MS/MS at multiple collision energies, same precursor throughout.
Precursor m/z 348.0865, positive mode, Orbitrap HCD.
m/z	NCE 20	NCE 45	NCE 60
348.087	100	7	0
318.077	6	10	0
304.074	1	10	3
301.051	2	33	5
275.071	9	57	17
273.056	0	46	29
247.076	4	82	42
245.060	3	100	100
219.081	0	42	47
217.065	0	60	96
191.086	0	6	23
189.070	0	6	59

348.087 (C20H14NO5+) dominates at low energy and 245.060 (C17H9O2+) at high energy.
Question: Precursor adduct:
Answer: [M+H]+
Question: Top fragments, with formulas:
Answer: 318.077 C19H12NO4+, 304.074 C19H12O4+, 301.051 C19H9O4+, 275.071 C18H11O3+, 273.056 C18H9O3+, 247.076 C17H11O2+, 245.060 C17H9O2+, 219.081 C16H11O+
Question: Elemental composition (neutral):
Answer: C20H13NO5
Question: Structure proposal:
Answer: O=C1NCc2c1cc1ccc3c(c1c2-c1ccc2c(c1)OCO2)OCO3
Question: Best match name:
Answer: Helioxanthin derivative 5-4-2
